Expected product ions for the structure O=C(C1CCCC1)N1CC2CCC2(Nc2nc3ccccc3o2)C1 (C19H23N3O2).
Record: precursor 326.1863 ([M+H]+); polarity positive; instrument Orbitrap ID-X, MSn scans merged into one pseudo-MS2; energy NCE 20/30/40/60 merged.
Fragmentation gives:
m/e;rel_int;assignment
65.0385;17;C5H5+
67.0542;5;C5H7+
68.0494;5;C4H6N+
69.0698;39;C5H9+
77.0385;5;C6H5+
79.0542;16;C6H7+
80.0494;4;C5H6N+
81.0572;6;C5H7N+
93.0335;5;C6H5O+
94.0651;10;C6H8N+
95.0491;4;C6H7O+
96.0807;37;C6H10N+
97.0648;5;C6H9O+
135.0553;41;C7H7N2O+
171.0553;5;C10H7N2O+
188.0819;6;
192.1383;18;C12H18NO+
213.1024;28;C13H13N2O+
230.1289;100;C13H16N3O+
326.1862;45;C19H24N3O2+
